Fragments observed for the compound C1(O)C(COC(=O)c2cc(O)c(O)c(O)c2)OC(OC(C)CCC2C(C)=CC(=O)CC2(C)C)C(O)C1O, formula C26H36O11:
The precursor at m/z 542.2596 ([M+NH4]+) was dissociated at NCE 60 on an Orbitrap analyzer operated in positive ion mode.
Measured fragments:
95.0854;0.132 <C7H11+>, 107.0853;0.088 <C8H11+>, 109.1011;0.454 <C8H13+>, 119.0854;0.080 <C9H11+>, 127.0389;0.073 <C6H7O3+>, 133.1013;0.077 <C10H13+>, 135.1169;0.270 <C10H15+>, 153.0183;1.000 <C7H5O4+>
